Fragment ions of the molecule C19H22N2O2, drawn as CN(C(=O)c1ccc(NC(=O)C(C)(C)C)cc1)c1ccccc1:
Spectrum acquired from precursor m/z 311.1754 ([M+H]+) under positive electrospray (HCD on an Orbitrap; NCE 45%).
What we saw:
204.102,100 C12H14NO2+
121.028,60
57.070,47 C4H9+
134.060,32 C8H8NO+
106.065,16 C7H8N+
120.044,9 C7H6NO+
168.138,4
311.176,4 C19H23N2O2+
108.081,2 C7H10N+
